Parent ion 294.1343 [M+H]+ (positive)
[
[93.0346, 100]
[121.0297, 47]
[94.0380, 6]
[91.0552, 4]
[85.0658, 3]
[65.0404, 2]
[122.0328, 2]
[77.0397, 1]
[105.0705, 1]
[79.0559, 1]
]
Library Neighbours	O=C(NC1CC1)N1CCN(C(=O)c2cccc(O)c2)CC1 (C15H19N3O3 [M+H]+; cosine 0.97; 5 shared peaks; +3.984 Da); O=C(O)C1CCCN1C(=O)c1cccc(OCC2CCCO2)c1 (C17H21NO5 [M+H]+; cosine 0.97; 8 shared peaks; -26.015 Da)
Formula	C15H19NO5
Smiles	CC(NC(=O)c1cccc(OCC2CCCO2)c1)C(=O)O
Instrument	Bruker timsTOF Pro 2
Collision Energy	60 eV
Ccs	168.6
